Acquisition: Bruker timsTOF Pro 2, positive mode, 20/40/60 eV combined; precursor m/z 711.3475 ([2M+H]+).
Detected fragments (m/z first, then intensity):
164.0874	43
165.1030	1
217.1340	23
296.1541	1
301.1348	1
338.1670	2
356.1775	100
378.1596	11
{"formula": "C20H22FN3O2", "smiles": "CC(=O)N(C)c1cccc(NC2CCCN(c3ccccc3F)C2=O)c1"}
